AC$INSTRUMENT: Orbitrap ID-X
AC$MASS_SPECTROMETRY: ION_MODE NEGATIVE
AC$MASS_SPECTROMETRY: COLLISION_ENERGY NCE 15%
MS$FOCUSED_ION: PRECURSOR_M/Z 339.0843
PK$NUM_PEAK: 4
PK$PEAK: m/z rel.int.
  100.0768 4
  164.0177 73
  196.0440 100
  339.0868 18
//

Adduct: [M-H]-
Formula: C15H20N2O3S2
Rdbe: 7
Smiles: COC(=O)c1c(NC(=S)NC(=O)C(C)(C)C)sc2c1CCC2
